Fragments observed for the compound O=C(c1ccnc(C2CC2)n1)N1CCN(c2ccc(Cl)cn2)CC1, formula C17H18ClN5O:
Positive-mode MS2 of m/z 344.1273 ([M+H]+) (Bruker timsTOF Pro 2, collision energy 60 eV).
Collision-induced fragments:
- MAJOR (> 30 %): 119.061 [C7H7N2+] 92.050
- MODERATE (5–30 %): 155.038 [C7H8ClN2+] 111.996 [C5H3ClN+] 146.072 [C8H8N3+] 153.022 [C7H6ClN2+] 129.023 [C5H6ClN2+] 118.053 [C7H6N2+] 154.018
- MINOR (≤ 5 %): 121.077 [C7H9N2+] 128.027 182.049 [C8H9ClN3+] 76.019 [C5H2N+] 68.050 [C4H6N+] 117.045 [C7H5N2+] 93.045 [C5H5N2+] 141.022 [C6H6ClN2+] 79.030 [C4H3N2+] 78.034 [C5H4N+] 135.092 [C8H11N2+]
CCS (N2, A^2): 176.1
